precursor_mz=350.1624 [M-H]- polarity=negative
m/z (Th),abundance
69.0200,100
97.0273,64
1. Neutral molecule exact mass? 351.1695
2. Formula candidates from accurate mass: C19H21N5O2 (+0.4 ppm), C16H30FNO2S2 (-1.5 ppm), C11H25N7O4S (+2.3 ppm); 21 CHNOPSFCl formulas within 5 ppm
3. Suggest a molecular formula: C19H21N5O2
4. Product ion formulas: 69.0200 CHN4-
5. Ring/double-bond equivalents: 12
6. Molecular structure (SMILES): COc1ccc(CCNC(=O)C(Cc2ccccc2)n2cnnn2)cc1
7. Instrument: Orbitrap ID-X
8. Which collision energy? 60% (normalized)
